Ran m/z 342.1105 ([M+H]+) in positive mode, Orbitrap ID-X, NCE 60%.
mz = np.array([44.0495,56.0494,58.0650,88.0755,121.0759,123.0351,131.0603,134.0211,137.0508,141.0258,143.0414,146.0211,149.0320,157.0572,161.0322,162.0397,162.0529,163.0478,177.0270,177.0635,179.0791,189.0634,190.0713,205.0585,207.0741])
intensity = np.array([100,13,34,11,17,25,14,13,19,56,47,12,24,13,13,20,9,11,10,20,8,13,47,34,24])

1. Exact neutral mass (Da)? 341.1021
2. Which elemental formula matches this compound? C12H18F3N3O3S
3. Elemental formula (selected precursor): C12H19F3N3O3S+
4. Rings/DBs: 4
5. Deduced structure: CCNc1ncc(S(=O)(=O)N(C)CCOC)cc1C(F)(F)F
